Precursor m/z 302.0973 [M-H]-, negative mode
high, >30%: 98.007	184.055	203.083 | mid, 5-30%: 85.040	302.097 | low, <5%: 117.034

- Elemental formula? C15H17N3O2S
- Deduce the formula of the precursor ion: C15H16N3O2S-
- Peak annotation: 203.083 C11H11N2O2-; 184.055 C7H10N3OS-; 98.007 C4H4NS-; 85.040 C3H5N2O-
- Candidate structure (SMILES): c1(CC(=O)NCCNC(=O)c2cnc(C)s2)ccccc1
- Compound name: N-{2-[(2-methyl-1,3-thiazol-5-yl)formamido]ethyl}-2-phenylacetamide
- Instrument: Bruker timsTOF Pro 2
- Which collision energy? 20 eV
- Collision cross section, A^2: 173.8
